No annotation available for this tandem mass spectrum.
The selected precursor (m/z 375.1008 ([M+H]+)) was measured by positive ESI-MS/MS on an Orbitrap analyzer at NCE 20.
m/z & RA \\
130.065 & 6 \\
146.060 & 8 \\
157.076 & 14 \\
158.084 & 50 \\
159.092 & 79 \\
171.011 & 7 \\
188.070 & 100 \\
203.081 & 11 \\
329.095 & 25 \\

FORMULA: C18H18N2O5S
GROUPS: carboxylic acid, methoxy, sulfonamide, benzene ring, indole
SMILES: COc1ccc(S(=O)(=O)NC(Cc2c[nH]c3ccccc23)C(=O)O)cc1
